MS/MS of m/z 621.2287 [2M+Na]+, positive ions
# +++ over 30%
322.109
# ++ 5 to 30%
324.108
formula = C14H21NO4S
fragments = 322.109 C14H21NNaO4S+
instrument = Bruker timsTOF Pro 2
collision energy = 20 eV
ccs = 246.1
